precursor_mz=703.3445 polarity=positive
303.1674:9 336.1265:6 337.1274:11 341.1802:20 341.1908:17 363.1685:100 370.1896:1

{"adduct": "[2M+Na]+", "neutral_mass": "340.1787", "formula": "C20H24N2O3", "precursor_ion": "C40H48N4NaO6+", "smiles": "Cc1cc(C)c(C(=O)NC2CCN(C(=O)CCc3ccccc3)C2)o1", "instrument": "Bruker timsTOF Pro 2", "collision_energy": "stepped 20/40/60 eV", "ccs": "246.5"}
